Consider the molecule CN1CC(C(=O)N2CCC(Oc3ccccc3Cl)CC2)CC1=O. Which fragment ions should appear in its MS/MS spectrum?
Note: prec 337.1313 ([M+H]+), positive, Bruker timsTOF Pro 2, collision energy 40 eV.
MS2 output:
68.050   2.6 / 82.065   3.0 / 84.044   6.3 / 84.081   100.0 / 97.053   6.3 / 98.060   29.7 / 110.060   3.2 / 112.076   3.4 / 124.076   3.9 / 138.092   69.4 / 166.086   12.9 / 167.026   3.1 / 167.094   13.0 / 209.128   8.4 / 212.084   15.5 / 266.094   31.8 / 294.089   34.8
